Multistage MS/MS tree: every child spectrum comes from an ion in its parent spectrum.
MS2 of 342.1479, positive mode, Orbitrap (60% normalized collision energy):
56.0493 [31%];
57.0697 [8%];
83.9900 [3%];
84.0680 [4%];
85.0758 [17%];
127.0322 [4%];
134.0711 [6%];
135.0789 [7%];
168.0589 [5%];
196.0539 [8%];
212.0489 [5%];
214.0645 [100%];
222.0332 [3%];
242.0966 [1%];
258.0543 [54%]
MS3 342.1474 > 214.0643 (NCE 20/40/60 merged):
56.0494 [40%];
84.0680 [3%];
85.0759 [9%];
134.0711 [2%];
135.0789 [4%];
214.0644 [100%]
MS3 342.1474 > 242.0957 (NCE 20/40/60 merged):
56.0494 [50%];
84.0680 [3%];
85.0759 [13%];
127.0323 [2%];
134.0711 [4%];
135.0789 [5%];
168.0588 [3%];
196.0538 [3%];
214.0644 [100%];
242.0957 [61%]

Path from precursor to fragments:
C15H24N3O4S+ -(C7H12O2)-> C8H12N3O2S+
C15H24N3O4S+ -(C5H8O2)-> C10H16N3O2S+
Selected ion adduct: [M+H]+
Which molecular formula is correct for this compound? C15H23N3O4S
Translate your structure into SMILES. CCOC(=O)c1csc(N2CCN(C(=O)OC(C)(C)C)CC2)n1
